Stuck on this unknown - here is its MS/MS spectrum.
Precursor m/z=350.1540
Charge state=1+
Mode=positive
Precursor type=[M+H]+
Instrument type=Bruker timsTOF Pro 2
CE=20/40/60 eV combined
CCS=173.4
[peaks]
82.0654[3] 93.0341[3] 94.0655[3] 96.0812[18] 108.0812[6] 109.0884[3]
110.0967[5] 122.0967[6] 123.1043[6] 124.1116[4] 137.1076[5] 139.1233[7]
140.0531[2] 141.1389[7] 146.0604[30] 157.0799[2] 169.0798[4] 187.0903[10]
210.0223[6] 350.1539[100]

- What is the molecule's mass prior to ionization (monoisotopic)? 349.1460
- Which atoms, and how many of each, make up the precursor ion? C17H24N3O3S+
- Peak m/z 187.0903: C8H15N2OS+
- Which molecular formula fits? C17H23N3O3S
- Equivalents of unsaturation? 8
- What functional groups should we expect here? tertiary amine; sulfonamide; benzene ring; piperidine; pyrrolidine
- Elucidated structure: CN1CCC2CCN(S(=O)(=O)CCc3noc4ccccc34)C2C1
